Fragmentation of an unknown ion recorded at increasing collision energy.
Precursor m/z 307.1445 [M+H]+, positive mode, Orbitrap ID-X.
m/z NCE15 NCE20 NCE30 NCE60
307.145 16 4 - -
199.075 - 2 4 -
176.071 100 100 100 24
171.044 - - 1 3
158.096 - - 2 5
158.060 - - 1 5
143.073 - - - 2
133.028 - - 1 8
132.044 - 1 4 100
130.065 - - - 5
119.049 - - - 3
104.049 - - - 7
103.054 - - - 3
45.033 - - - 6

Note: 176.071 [C10H10NO2+] is the top peak at low CE, replaced by 132.044 [C8H6NO+] once the energy is high.
1. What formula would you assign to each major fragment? 176.071 C10H10NO2+, 132.044 C8H6NO+
2. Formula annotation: C19H18N2O2
3. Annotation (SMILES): Cn1cc(C2c3ccccc3C(=O)N2CCO)c2ccccc21
